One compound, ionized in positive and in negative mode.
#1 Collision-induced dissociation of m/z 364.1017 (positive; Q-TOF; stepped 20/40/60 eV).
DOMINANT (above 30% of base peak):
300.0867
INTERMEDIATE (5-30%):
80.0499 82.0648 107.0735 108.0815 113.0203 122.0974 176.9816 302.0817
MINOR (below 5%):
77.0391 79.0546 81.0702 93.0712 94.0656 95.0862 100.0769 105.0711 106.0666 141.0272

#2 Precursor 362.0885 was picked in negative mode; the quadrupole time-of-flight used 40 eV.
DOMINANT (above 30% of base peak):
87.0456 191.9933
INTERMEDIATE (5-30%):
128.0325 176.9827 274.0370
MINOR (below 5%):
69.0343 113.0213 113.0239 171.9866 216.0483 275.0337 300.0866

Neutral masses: 363.0944 from 364.1017 as [M+H]+; 363.0958 from 362.0885 as [M-H]-.
Give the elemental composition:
C15H19F2NO5S
What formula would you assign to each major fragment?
from the [M+H]+ precursor, 300.0867 C14H16F2NO2S+; 176.9816 C6H3F2O2S+; 113.0203 C6H3F2+; 82.0648 C5H8N+; 80.0499 C5H6N+
Annotated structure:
CC(C)(C(=O)O)C1(O)CCN(S(=O)(=O)c2cc(F)cc(F)c2)CC1
